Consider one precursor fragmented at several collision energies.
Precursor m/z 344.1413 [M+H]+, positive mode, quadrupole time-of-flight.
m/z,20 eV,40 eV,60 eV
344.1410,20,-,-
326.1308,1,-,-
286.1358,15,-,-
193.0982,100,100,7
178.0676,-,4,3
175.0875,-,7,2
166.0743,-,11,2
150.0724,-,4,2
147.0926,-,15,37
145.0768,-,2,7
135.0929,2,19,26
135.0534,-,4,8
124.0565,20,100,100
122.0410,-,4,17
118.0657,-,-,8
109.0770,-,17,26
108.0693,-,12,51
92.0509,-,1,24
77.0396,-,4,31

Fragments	286.1358 C16H17FN3O+; 124.0565 C7H7FN+; 122.0410 C7H5FN+
Formula	C18H18FN3O3
Smiles	O=C(CO)Nc1cccc(NC2CCN(c3ccccc3F)C2=O)c1
